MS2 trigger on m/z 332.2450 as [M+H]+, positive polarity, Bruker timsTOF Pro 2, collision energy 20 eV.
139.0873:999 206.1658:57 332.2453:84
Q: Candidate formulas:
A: C18H29N5O (+1.5 ppm), C17H34ClN3O (-4.0 ppm), C13H29F4N5 (+5.5 ppm); 9 CHNOPSFCl formulas within 10 ppm
Q: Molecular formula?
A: C18H29N5O
Q: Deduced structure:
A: CCN1CCCC(CN(C)Cc2cc(C)on2)C1c1cnn(C)c1
